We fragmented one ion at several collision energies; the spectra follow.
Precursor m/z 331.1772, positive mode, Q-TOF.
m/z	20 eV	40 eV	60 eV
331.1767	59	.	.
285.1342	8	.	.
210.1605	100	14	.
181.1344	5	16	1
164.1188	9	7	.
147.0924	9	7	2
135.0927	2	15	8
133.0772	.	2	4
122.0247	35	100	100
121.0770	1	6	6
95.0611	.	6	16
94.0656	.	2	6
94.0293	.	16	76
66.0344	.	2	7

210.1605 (C11H20N3O+) dominates at low energy and 122.0247 (C6H4NO2+) at high energy.
Q: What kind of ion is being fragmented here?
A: [M+H]+
Q: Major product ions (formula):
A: 210.1605 C11H20N3O+; 181.1344 C10H17N2O+; 135.0927 C8H11N2+; 122.0247 C6H4NO2+; 95.0611 C5H7N2+; 94.0293 C5H4NO+
Q: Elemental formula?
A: C17H22N4O3
Q: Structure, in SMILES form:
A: CCOCC1CN(C(=O)c2ccc(O)nc2)CC1c1cnn(C)c1
